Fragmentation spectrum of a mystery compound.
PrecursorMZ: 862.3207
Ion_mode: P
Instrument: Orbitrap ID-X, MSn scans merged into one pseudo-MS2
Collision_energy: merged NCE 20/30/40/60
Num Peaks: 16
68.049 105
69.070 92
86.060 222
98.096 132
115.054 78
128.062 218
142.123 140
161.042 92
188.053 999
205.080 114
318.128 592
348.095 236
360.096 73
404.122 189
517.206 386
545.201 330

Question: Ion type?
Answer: [M+H]+
Question: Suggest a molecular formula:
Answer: C43H46F3N7O7S
Question: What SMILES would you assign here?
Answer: Cc1ncsc1-c1ccc(CNC(=O)C2CC(O)CN2C(=O)C(NC(=O)COCCOc2ccc(-c3cc(Nc4ccc(OC(F)(F)F)cc4)ncn3)cc2)C(C)(C)C)cc1
